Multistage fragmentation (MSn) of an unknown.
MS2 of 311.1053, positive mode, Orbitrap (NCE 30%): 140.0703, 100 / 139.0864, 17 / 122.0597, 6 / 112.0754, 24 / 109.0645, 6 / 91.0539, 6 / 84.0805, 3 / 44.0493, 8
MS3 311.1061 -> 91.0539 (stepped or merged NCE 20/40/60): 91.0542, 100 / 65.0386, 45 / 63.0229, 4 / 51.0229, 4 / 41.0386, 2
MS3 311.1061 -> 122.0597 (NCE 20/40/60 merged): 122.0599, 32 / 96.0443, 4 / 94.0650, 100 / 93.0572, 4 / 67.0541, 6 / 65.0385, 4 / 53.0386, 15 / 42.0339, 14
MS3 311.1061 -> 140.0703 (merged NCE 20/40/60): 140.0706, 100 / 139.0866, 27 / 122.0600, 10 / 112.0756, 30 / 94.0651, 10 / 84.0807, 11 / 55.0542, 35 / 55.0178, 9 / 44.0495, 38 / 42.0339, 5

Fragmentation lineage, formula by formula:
C14H19N2O4S+ -(C7H12N2O4S)-> C7H7+
C14H19N2O4S+ -(C7H11NO3S)-> C7H8NO+
C14H19N2O4S+ -(C7H9NO2S)-> C7H10NO2+
{"adduct": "[M+H]+", "formula": "C14H18N2O4S", "smiles": "Cc1ccccc1S(=O)(=O)NC(=O)C1CCN(C)C(=O)C1"}
